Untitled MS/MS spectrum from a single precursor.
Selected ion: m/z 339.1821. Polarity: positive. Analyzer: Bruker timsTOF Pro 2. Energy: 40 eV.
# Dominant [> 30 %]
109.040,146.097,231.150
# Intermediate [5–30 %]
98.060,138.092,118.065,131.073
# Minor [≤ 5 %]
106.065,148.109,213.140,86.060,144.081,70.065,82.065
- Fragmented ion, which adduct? [M+H]+
- What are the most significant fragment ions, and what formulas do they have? 231.150 C14H19N2O+; 146.097 C10H12N+; 138.092 C8H12NO+; 109.040 C5H5N2O+; 98.060 C5H8NO+
- What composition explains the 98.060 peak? C5H8NO+
- Which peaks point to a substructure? 70.065 = pyrrolinium (proline/pyrrolidine immonium)
- Formula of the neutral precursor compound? C19H22N4O2
- List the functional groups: amide; lactam; benzene ring; pyrazole
- Candidate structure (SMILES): Cc1[nH]ncc1C(=O)N1CC(CCN2CCCC2=O)c2ccccc21
